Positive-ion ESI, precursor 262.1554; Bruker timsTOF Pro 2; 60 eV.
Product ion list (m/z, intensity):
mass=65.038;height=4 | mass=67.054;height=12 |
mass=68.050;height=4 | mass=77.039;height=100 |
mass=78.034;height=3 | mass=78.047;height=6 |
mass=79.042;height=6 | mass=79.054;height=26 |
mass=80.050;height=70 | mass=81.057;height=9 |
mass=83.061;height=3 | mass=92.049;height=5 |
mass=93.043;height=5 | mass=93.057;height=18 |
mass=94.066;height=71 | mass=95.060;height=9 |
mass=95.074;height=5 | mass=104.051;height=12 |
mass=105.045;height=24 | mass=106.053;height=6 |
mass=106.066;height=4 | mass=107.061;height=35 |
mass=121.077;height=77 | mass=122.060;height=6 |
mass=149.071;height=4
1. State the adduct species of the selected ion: [M+H]+
2. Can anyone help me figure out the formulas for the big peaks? 121.077 C7H9N2+; 107.061 C6H7N2+; 94.066 C6H8N+; 80.050 C5H6N+; 77.039 C6H5+
3. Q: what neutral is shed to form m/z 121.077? C7H11NO2
4. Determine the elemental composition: C14H19N3O2
5. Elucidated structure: Cn1cc(C2CC2C(=O)NC2CC3CCC2O3)cn1
